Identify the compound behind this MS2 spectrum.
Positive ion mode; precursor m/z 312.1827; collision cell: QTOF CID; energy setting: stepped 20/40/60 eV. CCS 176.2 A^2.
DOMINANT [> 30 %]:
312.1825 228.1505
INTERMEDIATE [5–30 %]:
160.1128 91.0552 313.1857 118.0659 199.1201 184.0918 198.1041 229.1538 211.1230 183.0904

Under [M+H]+, neutral M equals 312.1827 - 1.0073 = 311.1754 Da.
The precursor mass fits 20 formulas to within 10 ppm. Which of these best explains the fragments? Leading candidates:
C14H22FN5O2 -1.1 ppm, 47%
C17H21N5O +2.6 ppm, 73%
C9H25N7O3S +4.7 ppm, 48%
C12H21F4N5 +6.8 ppm, 45%
C16H25NO5 +6.9 ppm, 42%
Formula C17H21N5O matches the most product ion signal (+2.6 ppm, 10 rings plus double bonds).
The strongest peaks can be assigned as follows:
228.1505 C14H18N3+, loss of C3H4N2O
211.1230 C14H15N2+, loss of C3H7N3O
198.1041 C12H12N3+, loss of C5H10N2O
91.0552 C7H7+, loss of C10H15N5O
Putative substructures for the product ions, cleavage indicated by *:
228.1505 *CNc1cnn(-c2ccccc2C)c1CCC
91.0552 *c1ccccc1C
The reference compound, CCCc1c(NCc2nc(C)no2)cnn1-c1ccccc1C, has the formula C17H21N5O.
